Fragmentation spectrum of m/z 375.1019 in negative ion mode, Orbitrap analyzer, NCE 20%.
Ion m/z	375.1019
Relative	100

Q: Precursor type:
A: [M-H]-
Q: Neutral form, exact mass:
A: 376.1093
Q: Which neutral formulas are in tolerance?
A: C18H20N2O5S (-0.3 ppm), C11H20N8O3S2 (-2.1 ppm), C14H23ClF2O7 (-2.3 ppm), C17H18FN4O3P (-2.3 ppm), C19H21O6P (+4.3 ppm); 71 CHNOPSFCl formulas within 5 ppm
Q: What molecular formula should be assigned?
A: C18H20N2O5S
Q: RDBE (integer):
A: 10
